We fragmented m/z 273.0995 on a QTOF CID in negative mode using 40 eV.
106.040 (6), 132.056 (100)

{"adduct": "[M-H]-", "neutral_mass": "274.1066", "formula": "C13H14N4O3", "groups": "carboxylic acid; amide; pyridine; pyrrolidine; pyrazole", "smiles": "Cc1[nH]nc2ncc(C(=O)N3CCC(C(=O)O)C3)cc12"}
